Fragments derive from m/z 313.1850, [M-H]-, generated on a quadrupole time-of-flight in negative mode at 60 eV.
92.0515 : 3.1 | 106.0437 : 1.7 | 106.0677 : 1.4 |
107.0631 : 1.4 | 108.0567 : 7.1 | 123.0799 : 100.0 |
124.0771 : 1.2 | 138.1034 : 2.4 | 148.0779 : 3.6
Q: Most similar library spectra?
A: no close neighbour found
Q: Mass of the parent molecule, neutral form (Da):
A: 314.1918
Q: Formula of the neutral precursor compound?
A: C15H24F2N4O
Q: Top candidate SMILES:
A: CC(C)c1nn(C)cc1NC(=O)NCCC1CCC(F)(F)C1
Q: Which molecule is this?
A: 1-[2-(3,3-difluorocyclopentyl)ethyl]-3-[1-methyl-3-(propan-2-yl)-1H-pyrazol-4-yl]urea
